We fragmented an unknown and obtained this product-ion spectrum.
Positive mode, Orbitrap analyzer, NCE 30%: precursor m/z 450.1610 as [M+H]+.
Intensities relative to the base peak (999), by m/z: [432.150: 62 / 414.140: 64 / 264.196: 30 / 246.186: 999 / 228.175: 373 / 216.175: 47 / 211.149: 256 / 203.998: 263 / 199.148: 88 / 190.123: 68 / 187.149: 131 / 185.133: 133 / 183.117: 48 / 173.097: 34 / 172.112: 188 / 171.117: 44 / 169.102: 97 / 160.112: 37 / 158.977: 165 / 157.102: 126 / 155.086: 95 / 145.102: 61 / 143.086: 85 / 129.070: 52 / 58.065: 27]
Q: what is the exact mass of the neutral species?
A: 449.1524
Q: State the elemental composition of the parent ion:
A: C24H30Cl2NO3+
Q: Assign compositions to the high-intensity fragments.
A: 246.186 C16H24NO+; 228.175 C16H22N+; 211.149 C16H19+; 203.998 C8H8Cl2NO+; 172.112 C12H14N+
Q: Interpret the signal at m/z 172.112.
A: C12H14N+
Q: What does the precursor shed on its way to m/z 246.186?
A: C8H6Cl2O2
Q: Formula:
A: C24H29Cl2NO3
Q: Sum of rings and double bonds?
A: 10
Q: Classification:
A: Tetrahydroisoquinolines
Q: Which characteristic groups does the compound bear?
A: amide; alcohol; benzene ring; aryl chloride
Q: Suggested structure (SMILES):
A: CC1c2cccc(CCC(C)(C)O)c2CC(CO)N1C(=O)Cc1c(Cl)cccc1Cl
Q: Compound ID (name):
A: Mevidalen
